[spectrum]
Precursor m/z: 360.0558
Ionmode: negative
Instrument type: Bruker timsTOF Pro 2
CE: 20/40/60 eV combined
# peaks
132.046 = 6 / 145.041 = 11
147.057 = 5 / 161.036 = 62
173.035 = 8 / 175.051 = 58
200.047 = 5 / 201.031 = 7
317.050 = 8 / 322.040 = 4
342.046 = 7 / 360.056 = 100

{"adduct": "[M-H]-", "neutral_mass": "361.0629", "precursor_ion": "C17H12ClFN3O3-", "fragments": "175.051 C9H7N2O2-; 161.036 C8H5N2O2-; 145.041 C8H5N2O-", "formula": "C17H13ClFN3O3", "rdbe": "12", "groups": "amide, benzene ring, pyrimidine, aryl fluoride, aryl chloride", "smiles": "O=C(Cn1c(=O)[nH]c(=O)c2ccccc21)NCc1ccc(Cl)cc1F"}
